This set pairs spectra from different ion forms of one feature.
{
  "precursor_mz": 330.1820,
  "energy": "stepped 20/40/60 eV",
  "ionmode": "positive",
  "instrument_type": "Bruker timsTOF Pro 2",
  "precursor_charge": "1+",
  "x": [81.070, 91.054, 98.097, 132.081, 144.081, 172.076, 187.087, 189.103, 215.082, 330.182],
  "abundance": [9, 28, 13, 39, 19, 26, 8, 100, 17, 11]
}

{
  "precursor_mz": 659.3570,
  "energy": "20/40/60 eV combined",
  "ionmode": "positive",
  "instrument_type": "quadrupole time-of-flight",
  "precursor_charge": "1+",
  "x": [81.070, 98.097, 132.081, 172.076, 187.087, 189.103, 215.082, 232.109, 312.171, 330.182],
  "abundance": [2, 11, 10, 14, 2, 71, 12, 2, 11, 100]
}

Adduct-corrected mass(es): 329.1747 from 330.1820 as [M+H]+, 329.1749 from 659.3570 as [2M+H]+.
Question: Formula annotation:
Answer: C18H23N3O3
Question: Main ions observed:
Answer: from the [M+H]+ precursor, 189.103 C11H13N2O+, 172.076 C11H10NO+, 144.081 C10H10N+, 132.081 C9H10N+, 91.054 C7H7+
Question: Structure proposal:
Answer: Cc1ccc(-c2cc(CNC(=O)NC3CCC(O)CC3)on2)cc1
